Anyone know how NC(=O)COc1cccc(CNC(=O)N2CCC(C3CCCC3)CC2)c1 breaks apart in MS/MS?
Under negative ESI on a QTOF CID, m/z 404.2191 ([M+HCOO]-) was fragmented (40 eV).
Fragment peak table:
minor (<5%) | 269.1221; 301.0293; 358.2105; 358.2251; 359.2214
intermediate (5-30%) | 301.1909
dominant (>30%) | 147.0557; 205.0626; 300.2083
